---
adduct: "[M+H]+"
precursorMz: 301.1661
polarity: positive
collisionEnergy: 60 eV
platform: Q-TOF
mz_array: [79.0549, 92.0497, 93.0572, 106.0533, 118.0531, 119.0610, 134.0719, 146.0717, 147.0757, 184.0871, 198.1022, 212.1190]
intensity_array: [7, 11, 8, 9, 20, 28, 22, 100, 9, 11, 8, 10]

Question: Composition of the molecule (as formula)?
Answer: C16H20N4O2
Question: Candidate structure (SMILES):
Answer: CNC(=O)C12CCOCC1CN(c1cc(C)ncc1C#N)C2
